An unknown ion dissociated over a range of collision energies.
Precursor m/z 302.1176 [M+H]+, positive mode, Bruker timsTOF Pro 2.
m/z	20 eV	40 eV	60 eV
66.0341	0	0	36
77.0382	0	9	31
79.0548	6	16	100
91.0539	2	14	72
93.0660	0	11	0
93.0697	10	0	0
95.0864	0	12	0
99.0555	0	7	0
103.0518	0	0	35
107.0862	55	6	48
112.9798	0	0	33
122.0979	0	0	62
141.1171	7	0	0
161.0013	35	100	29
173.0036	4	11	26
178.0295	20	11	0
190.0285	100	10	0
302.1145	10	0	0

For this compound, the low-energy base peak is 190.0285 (C5H8N3O3S+) and the high-energy base peak is 79.0548 (C6H7+).
1. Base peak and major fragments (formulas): 190.0285 C5H8N3O3S+, 161.0013 C4H5N2O3S+, 122.0979 C8H12N+, 112.9798 C3HN2OS+, 107.0862 C8H11+, 95.0864 C7H11+, 91.0539 C7H7+, 79.0548 C6H7+
2. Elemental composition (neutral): C12H19N3O4S
3. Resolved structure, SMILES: Cc1onc(N)c1S(=O)(=O)NCCC1CC2CCC1O2
4. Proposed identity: 3-amino-5-methyl-N-(2-{7-oxabicyclo[2.2.1]heptan-2-yl}ethyl)-1,2-oxazole-4-sulfonamide
